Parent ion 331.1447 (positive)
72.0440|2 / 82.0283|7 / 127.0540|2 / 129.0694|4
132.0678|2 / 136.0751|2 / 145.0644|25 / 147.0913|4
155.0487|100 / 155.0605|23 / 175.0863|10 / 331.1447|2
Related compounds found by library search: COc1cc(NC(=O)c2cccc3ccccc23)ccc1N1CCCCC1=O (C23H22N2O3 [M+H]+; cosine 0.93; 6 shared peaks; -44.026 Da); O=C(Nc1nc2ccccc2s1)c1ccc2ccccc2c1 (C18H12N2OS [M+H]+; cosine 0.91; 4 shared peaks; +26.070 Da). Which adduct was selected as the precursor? [M+H]+. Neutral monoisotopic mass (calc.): 330.1368. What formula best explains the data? C21H18N2O2. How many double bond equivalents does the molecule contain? 14. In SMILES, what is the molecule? CN1C(=O)CCc2cc(NC(=O)c3cccc4ccccc34)ccc21. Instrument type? Orbitrap ID-X. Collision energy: 60% (normalized).
